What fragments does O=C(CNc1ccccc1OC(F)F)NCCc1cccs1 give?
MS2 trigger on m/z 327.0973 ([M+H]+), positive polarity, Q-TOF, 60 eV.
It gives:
(77.0388 100%)|(79.0545 7%)|
(97.0110 44%)|(97.0451 32%)|
(104.0498 29%)|(111.0266 61%)|
(120.0447 12%)|(123.0266 11%)|
(124.0561 42%)|(125.0401 15%)|
(132.0449 26%)|(152.0512 18%)
CCS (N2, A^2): 172.3
